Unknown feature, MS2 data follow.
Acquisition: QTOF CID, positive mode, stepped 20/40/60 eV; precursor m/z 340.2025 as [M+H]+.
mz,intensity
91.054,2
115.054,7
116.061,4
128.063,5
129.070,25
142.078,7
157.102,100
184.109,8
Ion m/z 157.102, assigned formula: C12H13+
Lost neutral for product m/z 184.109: C12H12
Neutral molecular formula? C20H25N3O2
Write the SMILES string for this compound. O=C1NC(=O)C2(CCC(NC3CC4CCCc5cccc3c54)CC2)N1
